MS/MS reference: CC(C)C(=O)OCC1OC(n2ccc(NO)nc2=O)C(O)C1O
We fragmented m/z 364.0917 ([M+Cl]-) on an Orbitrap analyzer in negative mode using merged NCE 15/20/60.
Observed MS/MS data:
{"moz": [41.9981,67.0297,81.0328,108.0325,126.0303,168.0407,240.0616,328.1135],
 "y": [4,3,3,5,9,10,4,100]}
